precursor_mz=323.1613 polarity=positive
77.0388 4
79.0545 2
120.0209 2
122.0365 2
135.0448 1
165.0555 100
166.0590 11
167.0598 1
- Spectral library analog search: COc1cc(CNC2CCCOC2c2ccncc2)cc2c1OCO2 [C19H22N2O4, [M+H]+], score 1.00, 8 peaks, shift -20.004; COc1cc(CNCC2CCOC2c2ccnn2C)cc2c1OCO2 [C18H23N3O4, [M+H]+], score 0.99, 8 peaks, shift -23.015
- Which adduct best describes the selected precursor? [M+H]+
- What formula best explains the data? C16H22N2O5
- Neutral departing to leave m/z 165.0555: C7H14N2O2
- Structure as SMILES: COCC1(C(N)=O)CCCN1Cc1cc(OC)c2c(c1)OCO2
- Which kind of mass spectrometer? Bruker timsTOF Pro 2
- Collision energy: 40 eV
- CCS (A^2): 175.0
